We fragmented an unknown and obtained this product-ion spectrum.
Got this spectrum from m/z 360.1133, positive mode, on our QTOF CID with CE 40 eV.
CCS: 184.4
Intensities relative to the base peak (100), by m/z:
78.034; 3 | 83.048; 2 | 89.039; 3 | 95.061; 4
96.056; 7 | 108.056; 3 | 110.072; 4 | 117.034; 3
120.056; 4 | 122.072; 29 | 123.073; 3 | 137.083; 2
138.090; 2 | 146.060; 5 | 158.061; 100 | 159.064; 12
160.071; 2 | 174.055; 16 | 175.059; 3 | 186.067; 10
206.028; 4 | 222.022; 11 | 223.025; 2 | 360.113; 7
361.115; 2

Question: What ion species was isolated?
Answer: [M+H]+
Question: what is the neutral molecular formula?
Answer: C16H17N5O3S
Question: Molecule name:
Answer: 4-(2-methyl-1,3-oxazol-4-yl)-N-{5H,6H,7H,8H-[1,2,4]triazolo[1,5-a]pyridin-6-yl}benzene-1-sulfonamide
Question: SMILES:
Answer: Cc1nc(-c2ccc(S(=O)(=O)NC3CCc4ncnn4C3)cc2)co1
